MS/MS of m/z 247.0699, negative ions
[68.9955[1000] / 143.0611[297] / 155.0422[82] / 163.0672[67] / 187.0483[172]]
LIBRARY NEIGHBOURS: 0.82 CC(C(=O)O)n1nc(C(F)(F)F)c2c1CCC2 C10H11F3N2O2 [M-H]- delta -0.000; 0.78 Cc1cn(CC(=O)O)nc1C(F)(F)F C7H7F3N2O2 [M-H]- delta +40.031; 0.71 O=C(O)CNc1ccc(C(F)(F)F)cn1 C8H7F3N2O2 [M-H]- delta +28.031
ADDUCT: [M-H]-
NEUTRAL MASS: 248.0773
CANDIDATE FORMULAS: C10H11F3N2O2 (-0.3 ppm), C13H13FN2S (-4.7 ppm), C7H12F4N2O3 (-5.0 ppm); 10 CHNOPSFCl formulas within 5 ppm
FORMULA: C10H11F3N2O2
SMILES: O=C(O)Cn1nc(C(F)(F)F)c2c1CCCC2
INSTRUMENT: Orbitrap ID-X
COLLISION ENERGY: 60% (normalized)
